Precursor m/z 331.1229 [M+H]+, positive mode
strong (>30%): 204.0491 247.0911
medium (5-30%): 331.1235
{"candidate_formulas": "C16H18N4O2S (+1.7 ppm), C14H25Cl2FO3 (-2.6 ppm), C14H23N2O3PS (-3.3 ppm), C16H15FN4O3 (+8.5 ppm); 68 CHNOPSFCl formulas within 10 ppm", "formula": "C16H18N4O2S", "groups": "methoxy; tertiary amine; benzene ring; thiazole", "smiles": "o1nc(CN(C)Cc2csc(-c3ccccc3OC)n2)nc1C", "name": "{[2-(2-methoxyphenyl)-1,3-thiazol-4-yl]methyl}(methyl)[(5-methyl-1,2,4-oxadiazol-3-yl)methyl]amine", "instrument": "Bruker timsTOF Pro 2", "collision_energy": "20 eV", "ccs": "172.6"}
